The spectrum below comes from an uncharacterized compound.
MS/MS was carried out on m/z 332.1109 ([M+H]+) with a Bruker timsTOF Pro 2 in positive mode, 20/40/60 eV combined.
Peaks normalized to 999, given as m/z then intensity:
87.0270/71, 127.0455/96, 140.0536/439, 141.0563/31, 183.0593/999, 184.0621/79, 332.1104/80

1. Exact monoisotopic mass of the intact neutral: 331.1024
2. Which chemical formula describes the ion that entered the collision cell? C13H22N3O3S2+
3. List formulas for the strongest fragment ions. 183.0593 C8H11N2OS+, 140.0536 C7H10NS+, 127.0455 C6H9NS+, 87.0270 C4H7S+
4. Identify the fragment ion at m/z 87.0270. C4H7S+
5. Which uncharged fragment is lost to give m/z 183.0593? C5H11NO2S
6. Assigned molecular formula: C13H21N3O3S2
7. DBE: 5
8. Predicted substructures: urea; thiazole
9. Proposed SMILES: Cc1nc(CCNC(=O)N2CCS(=O)(=O)CC2C)sc1C
